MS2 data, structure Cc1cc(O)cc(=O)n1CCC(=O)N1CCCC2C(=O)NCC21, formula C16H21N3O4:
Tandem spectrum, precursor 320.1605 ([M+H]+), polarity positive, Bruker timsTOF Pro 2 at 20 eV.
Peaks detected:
Dominant, 30-100%: [180.0665 [C9H10NO3+]]
Intermediate, 5-30%: [195.1135 [C10H15N2O2+] / 126.0554 [C6H8NO2+]]
Minor, 0-5%: [320.1613 [C16H22N3O4+]]
CCS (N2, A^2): 179.0
